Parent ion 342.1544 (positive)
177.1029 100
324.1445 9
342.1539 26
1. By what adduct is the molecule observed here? [M+H]+
2. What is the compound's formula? C15H18F3N5O
3. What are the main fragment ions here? 324.1445 C15H17F3N5+; 177.1029 C10H13N2O+
4. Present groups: amide, pyrazole, trifluoromethyl
5. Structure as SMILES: O=C(Nc1ccn(CC(F)(F)F)n1)c1cc(C2CCCCC2)n[nH]1
6. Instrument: Bruker timsTOF Pro 2
7. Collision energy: 20/40/60 eV combined
8. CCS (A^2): 182.5
